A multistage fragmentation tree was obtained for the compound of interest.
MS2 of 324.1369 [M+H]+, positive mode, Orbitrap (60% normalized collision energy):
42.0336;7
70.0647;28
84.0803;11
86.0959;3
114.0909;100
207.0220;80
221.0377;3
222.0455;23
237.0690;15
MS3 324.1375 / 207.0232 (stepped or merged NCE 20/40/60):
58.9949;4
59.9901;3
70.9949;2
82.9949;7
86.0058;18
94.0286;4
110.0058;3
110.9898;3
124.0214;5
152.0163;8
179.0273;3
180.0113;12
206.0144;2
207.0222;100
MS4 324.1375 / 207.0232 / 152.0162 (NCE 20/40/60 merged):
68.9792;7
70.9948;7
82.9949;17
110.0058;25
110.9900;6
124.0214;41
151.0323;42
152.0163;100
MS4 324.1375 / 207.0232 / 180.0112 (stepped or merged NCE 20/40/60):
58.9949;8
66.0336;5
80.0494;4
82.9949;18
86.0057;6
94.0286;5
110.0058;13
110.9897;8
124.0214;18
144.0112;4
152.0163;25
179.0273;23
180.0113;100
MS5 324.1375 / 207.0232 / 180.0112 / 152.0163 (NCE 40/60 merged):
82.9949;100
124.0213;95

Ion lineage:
C15H22N3O3S+, minus C6H15NO gives C9H7N2O2S+, minus C2HNO gives C7H6NOS+
C15H22N3O3S+, minus C6H15NO gives C9H7N2O2S+, minus CHN gives C8H6NO2S+, minus CO gives C7H6NOS+
{"formula": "C15H21N3O3S", "smiles": "COc1ccc(OC)c2sc(NCCN3CCOCC3)nc12"}
